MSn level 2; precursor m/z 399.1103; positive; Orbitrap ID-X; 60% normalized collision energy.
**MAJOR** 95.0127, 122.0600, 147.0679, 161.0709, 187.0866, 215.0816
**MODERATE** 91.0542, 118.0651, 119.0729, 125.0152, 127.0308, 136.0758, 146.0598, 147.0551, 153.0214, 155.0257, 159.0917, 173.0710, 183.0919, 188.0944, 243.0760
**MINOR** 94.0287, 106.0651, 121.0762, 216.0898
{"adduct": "[M+H]+", "neutral_mass": "398.1033", "precursor_ion": "C21H20ClN2O4+", "fragments": "215.0816 C12H11N2O2+; 187.0866 C11H11N2O+; 161.0709 C9H9N2O+; 125.0152 C7H6Cl+; 95.0127 C5H3O2+", "diagnostic_ions": "125.0152 = chlorobenzyl", "formula": "C21H19ClN2O4", "rdbe": "13", "groups": "amide; benzene ring; furan; aryl chloride", "smiles": "Cc1ccc(NC(=O)c2ccco2)cc1NC(=O)COc1ccc(Cl)cc1C"}
